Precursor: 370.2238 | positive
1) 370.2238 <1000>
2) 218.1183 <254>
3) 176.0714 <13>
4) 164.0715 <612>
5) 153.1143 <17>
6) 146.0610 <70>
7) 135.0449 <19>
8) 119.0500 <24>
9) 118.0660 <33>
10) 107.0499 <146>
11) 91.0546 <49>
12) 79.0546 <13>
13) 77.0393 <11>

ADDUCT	[M+H]+
CANDIDATE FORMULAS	C20H27N5O2 (+0.1 ppm), C12H29ClFN9O (-0.6 ppm), C16H33ClFN3O3 (-7.9 ppm); 33 CHNOPSFCl formulas within 10 ppm
FORMULA	C20H27N5O2
FRAGMENTS	218.1183 C13H16NO2+, 164.0715 C9H10NO2+, 146.0610 C9H8NO+, 118.0660 C8H8N+, 107.0499 C7H7O+, 91.0546 C7H7+
GROUPS	amide; secondary amine; benzene ring
SMILES	Cc1nc2n(n1)CC(NCc1ccccc1OCC(=O)NCC1CC1)CC2
INSTRUMENT	Bruker timsTOF Pro 2
COLLISION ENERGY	stepped 20/40/60 eV
CCS	188.2
